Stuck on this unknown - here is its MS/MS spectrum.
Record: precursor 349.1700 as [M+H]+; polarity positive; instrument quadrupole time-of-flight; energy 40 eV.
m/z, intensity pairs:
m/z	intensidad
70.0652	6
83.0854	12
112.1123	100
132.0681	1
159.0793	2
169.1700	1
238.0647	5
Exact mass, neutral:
348.1620
Peak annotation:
238.0647 C10H12N3O2S+; 112.1123 C7H14N+; 83.0854 C6H11+; 70.0652 C4H8N+
Which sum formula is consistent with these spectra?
C17H24N4O2S
How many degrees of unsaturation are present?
8
Key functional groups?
secondary amine; aniline nitrogen; benzene ring; pyrazole
Candidate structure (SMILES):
O=S(C)(=O)c1ccccc1-n1cc(NC2CCNCCC2C)cn1
